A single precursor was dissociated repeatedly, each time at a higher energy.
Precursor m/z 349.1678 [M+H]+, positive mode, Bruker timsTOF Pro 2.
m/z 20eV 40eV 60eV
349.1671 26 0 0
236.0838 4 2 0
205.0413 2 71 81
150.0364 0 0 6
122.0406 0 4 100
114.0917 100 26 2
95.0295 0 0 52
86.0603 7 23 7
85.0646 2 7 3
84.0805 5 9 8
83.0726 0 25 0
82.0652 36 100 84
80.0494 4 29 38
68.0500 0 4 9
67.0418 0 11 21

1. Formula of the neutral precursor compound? C17H21FN4O3
2. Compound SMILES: CON1CCC(N(C)C(=O)c2nn(-c3ccc(F)cc3)cc2O)CC1
3. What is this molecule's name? 1-(4-fluorophenyl)-4-hydroxy-N-(1-methoxypiperidin-4-yl)-N-methyl-1H-pyrazole-3-carboxamide
